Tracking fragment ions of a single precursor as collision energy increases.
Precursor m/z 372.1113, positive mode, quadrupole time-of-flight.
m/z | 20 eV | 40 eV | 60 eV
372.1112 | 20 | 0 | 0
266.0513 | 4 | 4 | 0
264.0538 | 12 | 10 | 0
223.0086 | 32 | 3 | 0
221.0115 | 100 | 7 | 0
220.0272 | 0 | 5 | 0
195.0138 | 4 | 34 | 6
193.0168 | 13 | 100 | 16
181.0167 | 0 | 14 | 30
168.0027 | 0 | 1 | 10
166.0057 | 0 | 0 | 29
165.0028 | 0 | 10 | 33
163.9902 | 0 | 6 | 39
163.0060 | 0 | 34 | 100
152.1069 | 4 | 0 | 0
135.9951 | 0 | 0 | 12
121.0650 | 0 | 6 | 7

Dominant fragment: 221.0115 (C10H6ClN2O2+) at low energy, 163.0060 (C8H4ClN2+) at high energy.
1. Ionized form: [M+H]+
2. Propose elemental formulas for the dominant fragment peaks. 264.0538 C12H11ClN3O2+; 221.0115 C10H6ClN2O2+; 193.0168 C9H6ClN2O+; 181.0167 C8H6ClN2O+; 163.9902 C8H3ClNO+; 163.0060 C8H4ClN2+
3. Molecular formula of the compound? C19H18ClN3O3
4. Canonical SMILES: Cc1cccc(OCCNC(=O)Cn2cnc3ccc(Cl)cc3c2=O)c1
